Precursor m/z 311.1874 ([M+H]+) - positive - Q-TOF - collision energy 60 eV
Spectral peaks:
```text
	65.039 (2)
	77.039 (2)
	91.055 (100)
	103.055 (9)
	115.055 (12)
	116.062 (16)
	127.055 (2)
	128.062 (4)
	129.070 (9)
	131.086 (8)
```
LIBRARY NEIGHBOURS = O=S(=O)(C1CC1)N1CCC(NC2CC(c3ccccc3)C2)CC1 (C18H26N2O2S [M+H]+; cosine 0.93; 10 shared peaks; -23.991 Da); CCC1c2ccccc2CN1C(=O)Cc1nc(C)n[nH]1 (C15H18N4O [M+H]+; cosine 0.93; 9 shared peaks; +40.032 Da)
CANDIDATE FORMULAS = C15H31FOS2 (+0.3 ppm), C18H22N4O (+2.5 ppm), C16H27N2O2P (-2.9 ppm); 23 CHNOPSFCl formulas within 10 ppm
FORMULA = C18H22N4O
PRECURSOR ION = C18H23N4O+
DIAGNOSTIC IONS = 91.055 = benzyl/tropylium; 77.039 = phenyl
GROUPS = amide, benzene ring, piperidine
SMILES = O=C(N1CCC(n2ccnn2)CC1)C1(Cc2ccccc2)CC1
